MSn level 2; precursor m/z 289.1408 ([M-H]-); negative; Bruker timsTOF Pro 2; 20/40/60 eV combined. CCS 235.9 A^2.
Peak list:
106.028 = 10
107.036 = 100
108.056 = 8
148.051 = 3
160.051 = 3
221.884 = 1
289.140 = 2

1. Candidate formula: C13H18N6O2
2. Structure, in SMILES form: CN(C)C(=O)N1CCC(c2nc(-c3ncc[nH]3)no2)CC1
